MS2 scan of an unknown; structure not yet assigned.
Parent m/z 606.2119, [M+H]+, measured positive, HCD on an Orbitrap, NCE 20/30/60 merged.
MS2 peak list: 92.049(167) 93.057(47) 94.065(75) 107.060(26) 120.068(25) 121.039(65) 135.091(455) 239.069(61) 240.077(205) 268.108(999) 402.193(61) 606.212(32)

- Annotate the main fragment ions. 268.108 C15H14N3O2+; 240.077 C13H10N3O2+; 135.091 C8H11N2+; 94.065 C6H8N+; 92.049 C6H6N+
- Deduce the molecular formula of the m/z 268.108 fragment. C15H14N3O2+
- Determine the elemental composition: C32H27F4N5O3
- How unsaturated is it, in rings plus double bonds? 20
- SMILES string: CCOc1ccc(-n2c(C(C)N(Cc3cccnc3)C(=O)Cc3ccc(F)c(C(F)(F)F)c3)nc3ncccc3c2=O)cc1
